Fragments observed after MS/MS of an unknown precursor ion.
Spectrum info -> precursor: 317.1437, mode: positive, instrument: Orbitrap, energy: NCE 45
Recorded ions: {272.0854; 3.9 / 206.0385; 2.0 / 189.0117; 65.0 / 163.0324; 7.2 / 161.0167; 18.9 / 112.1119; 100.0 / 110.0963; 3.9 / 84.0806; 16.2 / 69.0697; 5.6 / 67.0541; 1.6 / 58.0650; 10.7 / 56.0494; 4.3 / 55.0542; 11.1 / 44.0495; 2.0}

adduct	[M+H]+
fragments	189.0117 C9H5N2OS+; 161.0167 C8H5N2S+; 112.1119 C7H14N+
formula	C16H20N4OS
groups	amide, tertiary amine, pyridine, piperidine, thiazole
smiles	CCN1CCC(NC(=O)c2cnc(-c3ccccn3)s2)CC1
